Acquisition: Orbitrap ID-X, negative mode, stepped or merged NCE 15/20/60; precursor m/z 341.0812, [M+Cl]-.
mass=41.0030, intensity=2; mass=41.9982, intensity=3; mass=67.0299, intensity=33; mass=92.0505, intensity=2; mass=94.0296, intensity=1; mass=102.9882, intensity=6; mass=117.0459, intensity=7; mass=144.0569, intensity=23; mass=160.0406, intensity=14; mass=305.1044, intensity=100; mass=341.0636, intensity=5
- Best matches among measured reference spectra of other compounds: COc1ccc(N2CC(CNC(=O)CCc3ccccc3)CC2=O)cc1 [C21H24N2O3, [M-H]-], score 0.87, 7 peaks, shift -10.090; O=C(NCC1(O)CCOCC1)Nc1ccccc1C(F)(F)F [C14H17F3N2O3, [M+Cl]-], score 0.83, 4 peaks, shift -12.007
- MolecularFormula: C17H14N4O2
- Formula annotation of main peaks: 305.1044 C17H13N4O2-, 160.0406 C9H6NO2-, 144.0569 C8H6N3-, 67.0299 C3H3N2-, 41.9982 CNO-
- Elucidated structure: CC(=O)c1cccc(NC(=O)c2ccc(-n3cccn3)nc2)c1
